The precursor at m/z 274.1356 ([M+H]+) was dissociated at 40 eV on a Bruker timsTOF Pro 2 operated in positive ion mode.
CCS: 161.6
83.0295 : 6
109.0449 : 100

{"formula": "C15H16FN3O", "fragments": "109.0449 C7H6F+", "diagnostic_ions": "109.0449 = fluorobenzyl", "smiles": "Cc1c[nH]nc1C(=O)N(Cc1ccccc1F)C1CC1"}
